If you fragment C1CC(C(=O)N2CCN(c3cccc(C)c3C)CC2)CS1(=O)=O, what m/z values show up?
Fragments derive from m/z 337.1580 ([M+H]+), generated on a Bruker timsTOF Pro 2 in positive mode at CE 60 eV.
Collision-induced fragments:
|| Mass || intensity ||
|| 77.0388 || 8 ||
|| 79.0540 || 9 ||
|| 85.0108 || 11 ||
|| 91.0541 || 12 ||
|| 105.0700 || 21 ||
|| 118.0651 || 22 ||
|| 120.0808 || 9 ||
|| 122.0605 || 18 ||
|| 124.0761 || 14 ||
|| 129.0009 || 13 ||
|| 130.0653 || 9 ||
|| 131.0732 || 20 ||
|| 132.0812 || 57 ||
|| 133.0891 || 86 ||
|| 136.0761 || 18 ||
|| 144.0818 || 8 ||
|| 146.0963 || 14 ||
|| 148.1127 || 100 ||
|| 150.0917 || 24 ||
|| 191.1552 || 9 ||
Ion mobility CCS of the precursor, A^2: 176.7
